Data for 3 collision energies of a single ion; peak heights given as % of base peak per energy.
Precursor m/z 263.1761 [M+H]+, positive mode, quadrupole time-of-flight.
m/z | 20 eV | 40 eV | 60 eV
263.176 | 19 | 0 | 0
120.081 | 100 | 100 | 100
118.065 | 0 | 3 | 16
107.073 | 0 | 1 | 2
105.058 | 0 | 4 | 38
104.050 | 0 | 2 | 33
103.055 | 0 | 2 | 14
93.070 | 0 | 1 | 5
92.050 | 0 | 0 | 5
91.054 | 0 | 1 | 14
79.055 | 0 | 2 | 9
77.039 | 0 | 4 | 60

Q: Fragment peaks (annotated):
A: 120.081 C8H10N+; 118.065 C8H8N+; 105.058 C7H7N+; 104.050 C7H6N+; 103.055 C8H7+; 91.054 C7H7+; 77.039 C6H5+
Q: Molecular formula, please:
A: C15H22N2O2
Q: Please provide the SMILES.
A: c1cccc(N(C)CC(=O)NC2CCC(O)CC2)c1
